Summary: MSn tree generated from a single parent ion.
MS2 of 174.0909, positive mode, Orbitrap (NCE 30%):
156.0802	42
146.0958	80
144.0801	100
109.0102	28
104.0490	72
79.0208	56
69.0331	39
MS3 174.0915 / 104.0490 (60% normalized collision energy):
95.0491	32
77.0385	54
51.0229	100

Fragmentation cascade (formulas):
C11H12NO+, minus C4H6O gives C7H6N+
{"adduct": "[M+H-H2O]+", "formula": "C11H13NO2", "smiles": "O=C(O)C1CCN(c2ccccc2)C1"}
